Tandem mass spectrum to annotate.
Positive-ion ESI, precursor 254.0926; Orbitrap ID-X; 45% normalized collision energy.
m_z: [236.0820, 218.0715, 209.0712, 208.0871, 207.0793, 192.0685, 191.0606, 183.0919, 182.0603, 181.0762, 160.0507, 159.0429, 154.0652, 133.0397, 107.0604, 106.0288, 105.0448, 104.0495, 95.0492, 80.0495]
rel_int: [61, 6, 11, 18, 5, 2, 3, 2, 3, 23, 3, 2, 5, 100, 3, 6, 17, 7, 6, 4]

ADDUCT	[M+H]+
FORMULA	C14H11N3O2
SMILES	O=C(O)c1c[nH]cc1-c1cnn(-c2ccccc2)c1
